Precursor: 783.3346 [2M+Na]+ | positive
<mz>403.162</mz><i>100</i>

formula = C20H23F3N2O2
instrument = Bruker timsTOF Pro 2
collision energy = 40 eV
ccs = 255.1
